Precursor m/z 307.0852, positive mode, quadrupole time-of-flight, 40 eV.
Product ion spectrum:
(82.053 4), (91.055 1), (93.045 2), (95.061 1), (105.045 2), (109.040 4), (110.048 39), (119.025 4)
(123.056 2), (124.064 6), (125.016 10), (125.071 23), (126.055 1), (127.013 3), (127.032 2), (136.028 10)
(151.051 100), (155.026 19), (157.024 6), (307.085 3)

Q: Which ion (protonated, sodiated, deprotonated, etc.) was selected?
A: [M+H]+
Q: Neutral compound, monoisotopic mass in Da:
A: 306.0771
Q: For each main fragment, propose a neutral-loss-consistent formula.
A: 151.051 C7H7N2O2+; 125.071 C6H9N2O+; 110.048 C5H6N2O+
Q: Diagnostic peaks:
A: 125.016 = chlorobenzyl
Q: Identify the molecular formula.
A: C15H15ClN2O3
Q: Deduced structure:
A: N(C(=O)Cc1cc(Cl)ccc1OC)c1ccc(OC)nc1
